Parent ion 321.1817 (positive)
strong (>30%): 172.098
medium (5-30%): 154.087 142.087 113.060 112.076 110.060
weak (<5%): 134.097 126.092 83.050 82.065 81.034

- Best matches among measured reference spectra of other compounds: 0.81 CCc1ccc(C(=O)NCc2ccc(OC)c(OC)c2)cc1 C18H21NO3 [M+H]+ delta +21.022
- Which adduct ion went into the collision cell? [M+H]+
- Mass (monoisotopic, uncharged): 320.1736
- Top-ranked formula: C17H24N2O4
- SMILES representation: c1ccc(NC(=O)CN2CCC(O)(C(=O)OC)CC2)cc1CC
- Instrument: Bruker timsTOF Pro 2
- Collision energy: 40 eV
- Collision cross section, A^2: 184.3
